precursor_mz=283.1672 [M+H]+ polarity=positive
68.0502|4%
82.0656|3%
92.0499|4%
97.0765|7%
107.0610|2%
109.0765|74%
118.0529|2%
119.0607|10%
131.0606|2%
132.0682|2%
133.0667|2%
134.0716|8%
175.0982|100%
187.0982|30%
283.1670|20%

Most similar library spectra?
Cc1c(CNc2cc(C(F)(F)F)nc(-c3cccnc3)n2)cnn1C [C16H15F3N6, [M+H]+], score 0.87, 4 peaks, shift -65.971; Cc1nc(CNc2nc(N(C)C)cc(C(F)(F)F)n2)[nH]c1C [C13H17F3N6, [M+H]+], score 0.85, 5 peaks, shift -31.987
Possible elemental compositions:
C15H18N6 (+2.2 ppm), C11H26N2O4S (-5.0 ppm), C14H28ClFS (+5.3 ppm); 18 CHNOPSFCl formulas within 10 ppm
Which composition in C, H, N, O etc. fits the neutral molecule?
C15H18N6
Structural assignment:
Cc1n[nH]c(C)c1CNc1cccc(-c2ncn(C)n2)c1
Instrument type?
Bruker timsTOF Pro 2
CE:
20/40/60 eV combined
CCS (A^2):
163.3
